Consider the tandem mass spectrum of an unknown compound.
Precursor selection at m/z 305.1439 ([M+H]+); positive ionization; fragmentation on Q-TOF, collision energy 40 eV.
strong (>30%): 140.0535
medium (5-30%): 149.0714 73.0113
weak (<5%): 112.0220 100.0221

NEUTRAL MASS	304.1358
PRECURSOR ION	C15H21N4OS+
FRAGMENTS	149.0714 C8H9N2O+, 140.0535 C7H10NS+, 100.0221 C4H6NS+
FORMULA	C15H20N4OS
RDBE	8
GROUPS	amide; pyrazole; thiazole
NAME	N-[2-(5-methyl-1,3-thiazol-2-yl)propan-2-yl]-4H,5H,6H,7H-pyrazolo[1,5-a]pyridine-2-carboxamide
SMILES	Cc1cnc(C(C)(C)NC(=O)c2cc3n(n2)CCCC3)s1
